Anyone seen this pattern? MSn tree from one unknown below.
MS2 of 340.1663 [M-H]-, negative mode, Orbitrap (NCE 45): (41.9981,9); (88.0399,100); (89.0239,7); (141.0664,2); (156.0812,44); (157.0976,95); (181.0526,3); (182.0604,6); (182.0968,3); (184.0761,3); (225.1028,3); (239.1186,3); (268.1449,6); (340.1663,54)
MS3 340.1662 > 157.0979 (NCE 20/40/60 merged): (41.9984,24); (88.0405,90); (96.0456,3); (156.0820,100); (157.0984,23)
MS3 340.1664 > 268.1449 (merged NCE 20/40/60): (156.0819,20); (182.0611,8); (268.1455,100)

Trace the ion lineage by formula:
C19H22N3O3- -(C12H9NO)-> C7H13N2O2-
C19H22N3O3- -(C3H4O2)-> C16H18N3O-
FORMULA: C19H23N3O3
SMILES: COCC(=O)N1CCN(C(=O)c2c[nH]cc2Cc2ccccc2)CC1
